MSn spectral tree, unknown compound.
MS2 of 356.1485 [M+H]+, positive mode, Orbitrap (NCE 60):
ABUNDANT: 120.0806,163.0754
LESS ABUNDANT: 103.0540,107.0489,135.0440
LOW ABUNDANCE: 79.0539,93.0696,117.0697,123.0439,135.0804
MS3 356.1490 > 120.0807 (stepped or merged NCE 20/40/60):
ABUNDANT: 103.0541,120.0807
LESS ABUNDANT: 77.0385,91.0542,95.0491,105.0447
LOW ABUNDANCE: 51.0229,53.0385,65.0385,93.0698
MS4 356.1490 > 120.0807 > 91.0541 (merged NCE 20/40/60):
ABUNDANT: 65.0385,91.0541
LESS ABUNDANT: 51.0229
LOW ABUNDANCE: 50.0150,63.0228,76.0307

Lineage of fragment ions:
C20H22NO5+ -(C12H12O5)-> C8H10N+ -(CH3N)-> C7H7+
Molecular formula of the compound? C20H21NO5
What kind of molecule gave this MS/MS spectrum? Organic acids and derivatives / Carboxylic acids and derivatives
Structure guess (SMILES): O=C(Cc1ccc2c(c1)OCCCO2)NC(Cc1ccccc1)C(=O)O
